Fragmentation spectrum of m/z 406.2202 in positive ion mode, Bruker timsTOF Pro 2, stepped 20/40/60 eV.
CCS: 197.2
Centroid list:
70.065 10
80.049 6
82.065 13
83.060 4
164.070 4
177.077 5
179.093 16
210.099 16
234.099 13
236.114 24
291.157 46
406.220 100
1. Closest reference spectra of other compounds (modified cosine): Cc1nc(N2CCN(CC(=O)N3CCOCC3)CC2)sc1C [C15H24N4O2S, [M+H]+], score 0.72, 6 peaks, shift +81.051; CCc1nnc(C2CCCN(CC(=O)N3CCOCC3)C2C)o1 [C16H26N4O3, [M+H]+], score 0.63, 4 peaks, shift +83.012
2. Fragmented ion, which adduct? [M+H]+
3. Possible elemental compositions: C13H30F3N7O2S (-1.1 ppm), C18H27N7O4 (+1.2 ppm), C16H35ClF2N3O2P (+1.4 ppm), C14H34F2N5O2PS (-2.4 ppm), C17H32ClN5O4 (-3.4 ppm); 70 CHNOPSFCl formulas within 10 ppm
4. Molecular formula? C18H27N7O4
5. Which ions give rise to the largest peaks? 291.157 C13H19N6O2+; 236.114 C10H14N5O2+; 234.099 C10H12N5O2+; 210.099 C8H12N5O2+; 82.065 C5H8N+
6. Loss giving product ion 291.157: C5H9NO2
7. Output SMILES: Cn1c(=O)c2c(nc(N3CCN(CC(=O)N4CCOCC4)CC3)n2C)n(C)c1=O
